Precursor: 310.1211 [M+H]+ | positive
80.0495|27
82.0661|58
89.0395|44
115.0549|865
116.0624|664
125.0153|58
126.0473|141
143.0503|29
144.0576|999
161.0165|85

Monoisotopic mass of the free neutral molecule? 309.1132
Which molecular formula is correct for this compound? C16H20ClNO3
What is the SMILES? COC1CC(CO)N(C(=O)C2CC2c2cccc(Cl)c2)C1
Which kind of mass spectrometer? Bruker timsTOF Pro 2
Collision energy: 60 eV
CCS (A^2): 174.4
